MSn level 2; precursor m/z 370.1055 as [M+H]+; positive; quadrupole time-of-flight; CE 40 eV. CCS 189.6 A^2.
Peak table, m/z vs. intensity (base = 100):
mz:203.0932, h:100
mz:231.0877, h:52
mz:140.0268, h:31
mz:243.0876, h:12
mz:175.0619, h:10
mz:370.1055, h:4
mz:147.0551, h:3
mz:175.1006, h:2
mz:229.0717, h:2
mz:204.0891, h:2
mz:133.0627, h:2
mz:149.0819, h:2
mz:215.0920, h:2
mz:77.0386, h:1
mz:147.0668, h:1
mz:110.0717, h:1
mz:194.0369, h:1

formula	C18H16ClN5O2
smiles	Cc1n[nH]c2ncc(NC(=O)C3CC(=O)N(c4ccccc4Cl)C3)cc12
